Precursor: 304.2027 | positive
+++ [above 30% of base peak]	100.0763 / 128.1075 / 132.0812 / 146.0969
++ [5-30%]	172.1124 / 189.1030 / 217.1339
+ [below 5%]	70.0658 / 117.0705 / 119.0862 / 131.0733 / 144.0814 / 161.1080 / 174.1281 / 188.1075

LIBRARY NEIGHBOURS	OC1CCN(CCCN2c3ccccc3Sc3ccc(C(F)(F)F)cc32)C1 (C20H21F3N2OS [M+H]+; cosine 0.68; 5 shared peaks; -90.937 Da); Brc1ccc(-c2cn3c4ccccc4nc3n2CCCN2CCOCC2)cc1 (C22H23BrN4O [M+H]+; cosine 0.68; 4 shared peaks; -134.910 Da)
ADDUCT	[M+H]+
CANDIDATE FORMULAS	C17H25N3O2 (+2.5 ppm), C16H30ClNO2 (-3.6 ppm), C12H26ClN7 (+5.3 ppm); 10 CHNOPSFCl formulas within 10 ppm
FORMULA	C17H25N3O2
PRECURSOR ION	C17H26N3O2+
FRAGMENTS	146.0969 C10H12N+, 128.1075 C7H14NO+, 100.0763 C5H10NO+
DIAGNOSTIC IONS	100.0763 = methylene-morpholinium
SMILES	NC(=O)C1c2ccccc2CCN1CCCN1CCOCC1
INSTRUMENT	Bruker timsTOF Pro 2
COLLISION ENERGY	40 eV
CCS	167.4
